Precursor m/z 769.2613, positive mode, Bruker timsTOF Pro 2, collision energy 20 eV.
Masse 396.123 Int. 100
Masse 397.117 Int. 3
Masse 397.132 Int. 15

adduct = [2M+Na]+
neutral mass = 373.1350
formula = C18H17F2N5O2
